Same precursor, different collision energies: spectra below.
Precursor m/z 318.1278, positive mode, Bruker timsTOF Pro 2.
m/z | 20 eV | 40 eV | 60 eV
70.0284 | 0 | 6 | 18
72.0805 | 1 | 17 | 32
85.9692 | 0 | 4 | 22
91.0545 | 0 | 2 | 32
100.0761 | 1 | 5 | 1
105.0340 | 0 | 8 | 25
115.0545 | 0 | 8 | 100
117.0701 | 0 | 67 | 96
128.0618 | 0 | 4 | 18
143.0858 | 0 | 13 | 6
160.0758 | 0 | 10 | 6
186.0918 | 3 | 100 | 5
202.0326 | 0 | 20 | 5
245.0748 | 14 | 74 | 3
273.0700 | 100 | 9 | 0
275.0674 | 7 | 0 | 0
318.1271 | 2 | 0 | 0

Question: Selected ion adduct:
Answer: [M+H]+
Question: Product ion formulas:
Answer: 273.0700 C14H13N2O2S+; 245.0748 C13H13N2OS+; 202.0326 C11H8NOS+; 72.0805 C4H10N+; 70.0284 C3H4NO+
Question: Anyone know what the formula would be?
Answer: C16H19N3O2S
Question: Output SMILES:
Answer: Cc1c(-c2ccccc2)[nH]c(SC(C)C(=O)N(C)C)nc1=O
